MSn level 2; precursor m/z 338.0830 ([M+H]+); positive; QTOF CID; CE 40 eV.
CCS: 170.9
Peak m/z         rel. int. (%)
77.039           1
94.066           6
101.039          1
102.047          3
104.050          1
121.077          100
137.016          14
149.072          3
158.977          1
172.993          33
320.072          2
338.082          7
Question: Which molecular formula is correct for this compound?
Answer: C16H17Cl2N3O
Question: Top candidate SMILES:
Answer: O=C(NCCc1ccc(Cl)cc1Cl)C1CCCc2[nH]ncc21
